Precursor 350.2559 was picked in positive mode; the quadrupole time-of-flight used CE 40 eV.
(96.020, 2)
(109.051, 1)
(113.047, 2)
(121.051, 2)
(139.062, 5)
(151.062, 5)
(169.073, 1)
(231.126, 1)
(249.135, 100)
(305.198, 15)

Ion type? [M+H]+
Anyone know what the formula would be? C18H31N5O2
Top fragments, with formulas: 305.198 C16H25N4O2+; 249.135 C12H17N4O2+; 151.062 C6H7N4O+
So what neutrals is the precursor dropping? C2H7N (dimethylamine or ethylamine) to 305.198
Any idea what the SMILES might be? CN(C)CC1COC2(CCCC2)CN1C(=O)c1ncn(C(C)(C)C)n1
